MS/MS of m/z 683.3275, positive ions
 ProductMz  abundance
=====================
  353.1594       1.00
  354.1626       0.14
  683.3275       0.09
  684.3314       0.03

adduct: [2M+Na]+
formula: C17H22N4O3
fragments: 353.1594 C17H22N4NaO3+
instrument: Bruker timsTOF Pro 2
collision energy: 20 eV
ccs: 260.0
